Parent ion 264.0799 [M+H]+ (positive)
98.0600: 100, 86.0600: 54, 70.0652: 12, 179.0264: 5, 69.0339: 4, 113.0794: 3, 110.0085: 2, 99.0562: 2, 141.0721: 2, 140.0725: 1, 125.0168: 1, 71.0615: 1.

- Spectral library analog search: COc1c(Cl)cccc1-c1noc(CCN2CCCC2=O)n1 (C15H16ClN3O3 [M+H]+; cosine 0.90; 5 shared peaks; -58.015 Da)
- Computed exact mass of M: 263.0728
- State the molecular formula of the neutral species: C12H13N3O2S
- Compound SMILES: O=C1CCCN1CCc1nc(-c2ccsc2)no1
- Which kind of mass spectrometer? Bruker timsTOF Pro 2
- Which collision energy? 40 eV
- Collision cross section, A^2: 155.7
